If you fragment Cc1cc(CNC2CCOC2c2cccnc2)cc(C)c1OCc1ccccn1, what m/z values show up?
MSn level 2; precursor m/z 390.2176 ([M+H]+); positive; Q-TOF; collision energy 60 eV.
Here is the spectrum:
65.039	25
78.035	32	C5H4N+
92.050	329	C6H6N+
93.058	999	C6H7N+
105.071	39	C8H9+
108.045	84	C6H6NO+
110.061	85	C6H8NO+
130.065	26	C9H8N+
131.074	31	C9H9N+
135.081	125	C9H11O+
149.096	138	C10H13O+
168.081	39	C12H10N+
176.108	155	C11H14NO+
182.097	81	C13H12N+
190.124	24	C12H16NO+
198.129	48	C14H16N+
210.092	101	C14H12NO+
211.099	99	C14H13NO+
224.107	46	C15H14NO+
226.124	41	C15H16NO+
